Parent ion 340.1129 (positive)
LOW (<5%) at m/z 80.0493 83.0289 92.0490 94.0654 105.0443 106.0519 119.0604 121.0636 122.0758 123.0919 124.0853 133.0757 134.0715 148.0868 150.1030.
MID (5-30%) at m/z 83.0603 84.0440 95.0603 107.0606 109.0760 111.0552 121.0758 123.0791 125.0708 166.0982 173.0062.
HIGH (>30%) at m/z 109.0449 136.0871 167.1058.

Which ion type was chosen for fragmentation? [M+H]+. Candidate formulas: C15H18FN3O3S (+1.0 ppm), C12H19F2N3O4S (-2.4 ppm), C17H16F3NO3 (-7.7 ppm), C13H17F4N3OS (+8.2 ppm); 72 CHNOPSFCl formulas within 10 ppm. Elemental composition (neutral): C15H18FN3O3S. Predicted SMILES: C1(c2cnn(C)c2)CN(S(=O)(=O)c2cccc(F)c2C)CCO1. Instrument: Bruker timsTOF Pro 2. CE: 40 eV. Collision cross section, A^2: 174.6.
